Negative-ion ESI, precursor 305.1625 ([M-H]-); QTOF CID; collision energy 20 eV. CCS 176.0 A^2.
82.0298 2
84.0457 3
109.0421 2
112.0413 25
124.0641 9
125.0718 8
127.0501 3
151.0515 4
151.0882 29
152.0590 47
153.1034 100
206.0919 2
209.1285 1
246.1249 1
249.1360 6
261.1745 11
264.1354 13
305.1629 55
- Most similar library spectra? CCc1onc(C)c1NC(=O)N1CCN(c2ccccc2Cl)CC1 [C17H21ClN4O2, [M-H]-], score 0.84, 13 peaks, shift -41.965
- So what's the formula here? C15H22N4O3
- Which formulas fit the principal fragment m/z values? 264.1354 C13H18N3O3-, 261.1745 C14H21N4O-, 249.1360 C12H17N4O2-, 153.1034 C8H13N2O-, 152.0590 C7H8N2O2-, 151.0882 C8H11N2O-, 125.0718 C6H9N2O-, 124.0641 C6H8N2O-
- Can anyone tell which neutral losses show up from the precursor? C2H3N (acetonitrile) to 264.1354
- Structure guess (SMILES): n1oc(CC)c(NC(=O)N2CCCC3C(=O)N(C)CC32)c1C
